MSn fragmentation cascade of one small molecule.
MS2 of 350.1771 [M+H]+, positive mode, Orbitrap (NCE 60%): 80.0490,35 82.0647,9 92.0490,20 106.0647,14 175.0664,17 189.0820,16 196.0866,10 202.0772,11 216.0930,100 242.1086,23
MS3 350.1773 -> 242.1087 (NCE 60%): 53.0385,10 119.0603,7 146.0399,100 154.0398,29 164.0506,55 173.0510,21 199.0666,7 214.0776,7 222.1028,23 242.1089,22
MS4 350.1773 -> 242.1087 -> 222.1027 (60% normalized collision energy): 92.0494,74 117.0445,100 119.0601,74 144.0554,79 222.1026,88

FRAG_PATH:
C20H21FN5+ -(C6H8N2)-> C14H13FN3+ -(FH)-> C14H12N3+
{"formula": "C20H20FN5", "smiles": "Fc1c(-c2ccccc2)ncnc1N1CCN(Cc2ccncc2)CC1"}
